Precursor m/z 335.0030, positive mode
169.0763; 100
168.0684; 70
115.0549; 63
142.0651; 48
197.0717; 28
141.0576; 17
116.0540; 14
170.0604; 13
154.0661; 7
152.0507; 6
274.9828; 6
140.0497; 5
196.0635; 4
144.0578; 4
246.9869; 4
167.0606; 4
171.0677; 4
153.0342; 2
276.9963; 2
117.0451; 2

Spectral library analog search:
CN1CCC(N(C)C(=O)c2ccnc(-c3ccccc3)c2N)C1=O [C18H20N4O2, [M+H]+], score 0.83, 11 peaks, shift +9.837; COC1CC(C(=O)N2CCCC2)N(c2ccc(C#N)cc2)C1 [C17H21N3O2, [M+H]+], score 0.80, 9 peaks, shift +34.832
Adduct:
[M+H]+
Determine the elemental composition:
C14H11BrN2O3
Proposed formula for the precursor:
C14H12BrN2O3+
Assigned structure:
O=C(O)COc1ccc(C=Cc2ccncn2)cc1Br
Instrument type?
Bruker timsTOF Pro 2
Which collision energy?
60 eV
Collision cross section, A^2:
177.3
